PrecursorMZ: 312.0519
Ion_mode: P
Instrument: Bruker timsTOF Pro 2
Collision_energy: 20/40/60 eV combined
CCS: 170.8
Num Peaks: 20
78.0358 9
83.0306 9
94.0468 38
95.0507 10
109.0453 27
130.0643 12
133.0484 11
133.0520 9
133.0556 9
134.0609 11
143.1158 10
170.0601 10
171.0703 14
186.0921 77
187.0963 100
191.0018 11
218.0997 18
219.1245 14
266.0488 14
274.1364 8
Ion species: [M+H]+
Write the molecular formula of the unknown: C11H12F3NO4S
In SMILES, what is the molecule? Cc1ccc(S(=O)(=O)NC(CC(F)F)C(=O)O)cc1F
